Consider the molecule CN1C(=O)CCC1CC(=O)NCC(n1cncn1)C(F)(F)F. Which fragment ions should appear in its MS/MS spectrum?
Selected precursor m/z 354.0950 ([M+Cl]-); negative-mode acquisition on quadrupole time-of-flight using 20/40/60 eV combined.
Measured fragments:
strong (>30%): 318.1184 [C12H15F3N5O2-] 130.0223 [C4H2F2N3-]
medium (5-30%): 258.0990 354.0952 167.0825 [C8H11N2O2-] 83.0057 160.0333 137.0719 [C7H9N2O-]
CCS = 243.0
